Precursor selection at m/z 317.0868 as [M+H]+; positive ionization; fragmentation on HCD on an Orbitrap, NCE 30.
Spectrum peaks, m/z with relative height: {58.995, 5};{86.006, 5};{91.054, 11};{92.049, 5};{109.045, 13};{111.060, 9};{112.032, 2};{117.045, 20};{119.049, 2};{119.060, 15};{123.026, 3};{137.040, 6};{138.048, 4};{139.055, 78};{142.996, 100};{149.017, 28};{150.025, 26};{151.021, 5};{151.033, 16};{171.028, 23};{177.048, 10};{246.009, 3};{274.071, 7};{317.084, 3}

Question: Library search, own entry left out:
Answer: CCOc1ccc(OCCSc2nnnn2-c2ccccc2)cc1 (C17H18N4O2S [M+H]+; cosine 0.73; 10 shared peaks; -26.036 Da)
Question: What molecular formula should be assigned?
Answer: C15H13FN4OS
Question: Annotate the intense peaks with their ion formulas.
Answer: 171.028 C8H8FOS+, 151.021 C8H7OS+, 139.055 C8H8FO+, 137.040 C8H6FO+, 111.060 C7H8F+, 109.045 C7H6F+, 91.054 C7H7+, 58.995 C2H3S+
Question: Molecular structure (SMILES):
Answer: Fc1ccccc1OCCSc1nnnn1-c1ccccc1
